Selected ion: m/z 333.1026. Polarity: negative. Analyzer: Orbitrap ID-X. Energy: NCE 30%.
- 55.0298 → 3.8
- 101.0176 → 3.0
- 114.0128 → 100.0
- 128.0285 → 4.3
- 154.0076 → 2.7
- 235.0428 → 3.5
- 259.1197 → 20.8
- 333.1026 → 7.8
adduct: [M-H]-
candidate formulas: C15H18N4O3S (-0.3 ppm), C23H14N2O (-2.2 ppm), C17H19ClF4 (-3.8 ppm); 39 CHNOPSFCl formulas within 5 ppm
formula: C15H18N4O3S
groups: ester, amide, thioether, benzene ring
smiles: CC(C)OC(=O)c1cccc(NC(=O)CSc2nncn2C)c1
